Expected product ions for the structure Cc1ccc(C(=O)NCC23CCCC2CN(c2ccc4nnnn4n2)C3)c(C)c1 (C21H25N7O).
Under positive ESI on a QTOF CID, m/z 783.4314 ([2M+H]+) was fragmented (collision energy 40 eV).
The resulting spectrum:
tall (above 30% of base peak): m/z 392.220 [C21H26N7O+], 336.208
medium (5-30%): m/z 133.065 [C9H9O+]
short (below 5%): m/z 364.215
Ion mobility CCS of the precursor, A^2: 273.8
